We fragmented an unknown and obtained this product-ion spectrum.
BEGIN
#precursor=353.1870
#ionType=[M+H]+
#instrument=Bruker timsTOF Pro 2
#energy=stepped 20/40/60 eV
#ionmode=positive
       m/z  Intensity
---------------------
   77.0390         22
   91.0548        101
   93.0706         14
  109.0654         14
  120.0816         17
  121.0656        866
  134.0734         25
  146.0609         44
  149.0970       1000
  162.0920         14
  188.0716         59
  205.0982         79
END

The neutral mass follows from [M+H]+ as 353.1870 - 1.0073 = 352.1797 Da.
Candidates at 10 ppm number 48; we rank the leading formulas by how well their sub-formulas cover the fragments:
C18H25FN2O4 -0.3 ppm, 100%
C21H24N2O3 +2.9 ppm, 100%
C15H25N6O2P +5.9 ppm, 100%
Tie-break: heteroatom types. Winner C21H24N2O3 (+2.9 ppm, RDBE 11); runner-up C18H25FN2O4 needs more element kinds.
With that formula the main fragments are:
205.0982 C11H13N2O2+, loss of C10H12O
188.0716 C11H10NO2+, loss of C10H15NO
149.0970 C10H13O+, loss of C11H12N2O2
121.0656 C8H9O+, loss of C13H16N2O2
91.0548 C7H7+, loss of C14H18N2O3; benzyl/tropylium
For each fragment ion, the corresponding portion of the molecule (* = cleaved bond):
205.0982 *NC(=O)c1ccc2c(c1)CCN2C(C)=O
188.0716 *C(=O)c1ccc2c(c1)CCN2C(C)=O
149.0970 *C(CC)c1ccc(OC)cc1
121.0656 *C(*)c1ccc(OC)cc1
Conclusion: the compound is CCC(NC(=O)c1ccc2c(c1)CCN2C(C)=O)c1ccc(OC)cc1, formula C21H24N2O3.
